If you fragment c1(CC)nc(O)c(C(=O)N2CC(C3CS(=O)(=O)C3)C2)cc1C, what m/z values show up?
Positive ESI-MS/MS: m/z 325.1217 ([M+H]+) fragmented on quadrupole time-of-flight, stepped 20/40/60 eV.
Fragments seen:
**ABUNDANT [> 30 %]** 164.0709 [C9H10NO2+], 325.1222 [C15H21N2O4S+]
**LESS ABUNDANT [5–30 %]** 81.0698 [C6H9+], 82.0653 [C5H8N+], 93.0573 [C6H7N+], 108.0809 [C7H10N+]
**LOW ABUNDANCE [≤ 5 %]** 79.0541 [C6H7+], 91.0543, 94.0649 [C6H8N+], 109.0646 [C7H9O+], 114.0915, 118.0651 [C8H8N+], 136.0758 [C8H10NO+], 163.0868 [C9H11N2O+], 193.0976 [C10H13N2O2+], 261.1599 [C15H21N2O2+]
